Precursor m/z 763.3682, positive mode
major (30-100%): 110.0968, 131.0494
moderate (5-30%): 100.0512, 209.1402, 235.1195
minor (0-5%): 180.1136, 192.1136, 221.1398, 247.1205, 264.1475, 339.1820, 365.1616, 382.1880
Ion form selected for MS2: [2M+H]+
Which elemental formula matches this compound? C20H23N5O3
Can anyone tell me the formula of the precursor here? C40H47N10O6+
Product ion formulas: 235.1195 C11H15N4O2+; 209.1402 C10H17N4O+; 131.0494 C9H7O+; 110.0968 C7H12N+; 100.0512 C3H6N3O+
Total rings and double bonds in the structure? 12
Structure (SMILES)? O=c1[nH]nc(C2C(C3CC3)CCN2C(=O)NCc2cc3ccccc3o2)n1C
MS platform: Bruker timsTOF Pro 2
Energy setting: 60 eV
CCS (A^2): 256.5
